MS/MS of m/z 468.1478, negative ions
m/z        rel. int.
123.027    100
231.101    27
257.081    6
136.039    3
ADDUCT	[M-H]-
CANDIDATE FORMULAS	C22H25F2NO8 (+0.5 ppm), C25H27NO6S (-1.8 ppm), C22H29Cl2N3O4 (+3.3 ppm); 140 CHNOPSFCl formulas within 5 ppm
FORMULA	C25H27NO6S
FRAGMENTS	257.081 C15H13O4-, 231.101 C14H15O3-, 123.027 C7H7S-
CLASS	Organic acids and derivatives / Carboxylic acids and derivatives
SMILES	COc1ccc2c(C)c(CCC(=O)NC(CSCc3ccccc3)C(=O)O)c(=O)oc2c1C
NAME	EiM07-20368
INSTRUMENT	Orbitrap ID-X
COLLISION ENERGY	NCE 30%
